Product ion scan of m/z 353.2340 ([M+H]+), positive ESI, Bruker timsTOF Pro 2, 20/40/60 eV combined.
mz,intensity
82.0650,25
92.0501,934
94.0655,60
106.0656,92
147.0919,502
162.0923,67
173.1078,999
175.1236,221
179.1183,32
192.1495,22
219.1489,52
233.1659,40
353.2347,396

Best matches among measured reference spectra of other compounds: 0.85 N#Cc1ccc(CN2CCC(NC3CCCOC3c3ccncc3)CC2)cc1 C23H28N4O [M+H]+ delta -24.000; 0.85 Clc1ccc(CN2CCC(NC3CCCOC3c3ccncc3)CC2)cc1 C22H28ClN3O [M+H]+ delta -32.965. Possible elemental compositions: C21H28N4O (+1.2 ppm), C18H34F2O2S (+5.6 ppm), C16H34FN2O3P (-6.8 ppm); 27 CHNOPSFCl formulas within 10 ppm. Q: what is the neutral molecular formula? C21H28N4O. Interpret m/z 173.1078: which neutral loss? C10H16N2O. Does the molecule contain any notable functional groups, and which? secondary amine, tertiary amine, pyridine, piperidine. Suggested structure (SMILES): c1cncc(CN2CCC(NC3CCCOC3c3ccncc3)CC2)c1.
